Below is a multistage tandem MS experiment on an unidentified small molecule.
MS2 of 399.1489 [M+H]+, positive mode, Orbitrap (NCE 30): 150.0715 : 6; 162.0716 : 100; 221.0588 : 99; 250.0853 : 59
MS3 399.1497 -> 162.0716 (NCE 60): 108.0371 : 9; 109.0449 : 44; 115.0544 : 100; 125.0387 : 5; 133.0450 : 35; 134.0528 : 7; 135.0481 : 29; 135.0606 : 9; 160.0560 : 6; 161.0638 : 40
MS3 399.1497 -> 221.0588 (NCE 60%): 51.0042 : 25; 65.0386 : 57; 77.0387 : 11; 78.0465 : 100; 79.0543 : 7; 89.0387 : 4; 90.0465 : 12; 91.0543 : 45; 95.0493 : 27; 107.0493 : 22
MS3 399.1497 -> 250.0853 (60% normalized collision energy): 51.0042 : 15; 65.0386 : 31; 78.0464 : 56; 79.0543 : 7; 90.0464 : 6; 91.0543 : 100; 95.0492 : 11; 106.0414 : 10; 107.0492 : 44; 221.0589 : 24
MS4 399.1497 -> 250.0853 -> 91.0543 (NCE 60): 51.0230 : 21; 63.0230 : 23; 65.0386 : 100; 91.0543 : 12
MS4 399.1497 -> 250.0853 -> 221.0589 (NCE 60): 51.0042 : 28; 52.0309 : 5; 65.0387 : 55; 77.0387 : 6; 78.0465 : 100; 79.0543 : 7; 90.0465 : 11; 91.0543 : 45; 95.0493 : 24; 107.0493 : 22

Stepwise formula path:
C20H20F5N2O+ -(C10H11F4NO)-> C10H9FN+
C20H20F5N2O+ -(C10H11FN2)-> C10H9F4O+
C20H20F5N2O+ -(C9H8FN)-> C11H12F4NO+ -(C4H5F4NO)-> C7H7+
C20H20F5N2O+ -(C9H8FN)-> C11H12F4NO+ -(CH3N)-> C10H9F4O+
- Predicted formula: C20H19F5N2O
- Chemical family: Indoles and derivatives / Tryptamines and derivatives
- Which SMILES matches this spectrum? Fc1ccc2c(CCNCc3cccc(OCC(F)(F)C(F)F)c3)c[nH]c2c1
- What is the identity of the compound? Idalopirdine
